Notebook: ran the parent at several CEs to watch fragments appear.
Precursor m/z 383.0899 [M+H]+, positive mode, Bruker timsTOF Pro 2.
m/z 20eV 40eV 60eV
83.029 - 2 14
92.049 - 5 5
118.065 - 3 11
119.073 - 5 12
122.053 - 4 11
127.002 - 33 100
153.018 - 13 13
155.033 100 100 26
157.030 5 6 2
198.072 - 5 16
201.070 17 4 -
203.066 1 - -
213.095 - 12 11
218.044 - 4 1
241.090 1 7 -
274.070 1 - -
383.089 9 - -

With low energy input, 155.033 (C8H8FS+) is the prominent product ion; with high energy input, 127.002 (C6H4FS+) is.
FRAGMENTS: 155.033 C8H8FS+; 153.018 C8H6FS+; 127.002 C6H4FS+; 119.073 C8H9N+; 118.065 C8H8N+
FORMULA: C17H19FN2O3S2
SMILES: CC(Sc1ccccc1F)C(=O)Nc1cccc(S(=O)(=O)N(C)C)c1
